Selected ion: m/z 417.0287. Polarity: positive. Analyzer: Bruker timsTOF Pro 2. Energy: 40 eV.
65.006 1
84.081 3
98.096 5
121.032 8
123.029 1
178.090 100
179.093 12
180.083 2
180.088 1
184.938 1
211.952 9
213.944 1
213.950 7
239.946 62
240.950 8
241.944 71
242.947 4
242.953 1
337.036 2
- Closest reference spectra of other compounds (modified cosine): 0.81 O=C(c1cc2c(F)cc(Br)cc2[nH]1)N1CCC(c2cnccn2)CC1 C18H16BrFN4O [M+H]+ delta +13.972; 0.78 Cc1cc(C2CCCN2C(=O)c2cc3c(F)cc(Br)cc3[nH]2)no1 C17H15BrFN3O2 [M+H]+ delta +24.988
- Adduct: [M+H]+
- Anyone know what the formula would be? C16H18BrFN2O3S
- What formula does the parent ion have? C16H19BrFN2O3S+
- Annotated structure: CC(CS(C)(=O)=O)N(C(=O)c1cc2c(F)cc(Br)cc2[nH]1)C1CC1
- Identify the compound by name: 6-bromo-N-cyclopropyl-4-fluoro-N-(1-methanesulfonylpropan-2-yl)-1H-indole-2-carboxamide
